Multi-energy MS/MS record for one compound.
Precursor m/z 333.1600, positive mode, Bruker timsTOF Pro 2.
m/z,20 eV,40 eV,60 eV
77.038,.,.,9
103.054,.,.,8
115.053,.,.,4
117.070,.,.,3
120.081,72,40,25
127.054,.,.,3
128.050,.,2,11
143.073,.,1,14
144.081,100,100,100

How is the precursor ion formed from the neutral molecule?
[M+H-NH3]+
Give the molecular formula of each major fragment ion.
144.081 C10H10N+; 143.073 C10H9N+; 128.050 C9H6N+; 120.081 C8H10N+
Determine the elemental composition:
C21H23N3O2
Annotated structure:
Cn1cc(CCC(=O)NC(C)(C(N)=O)c2ccccc2)c2ccccc21
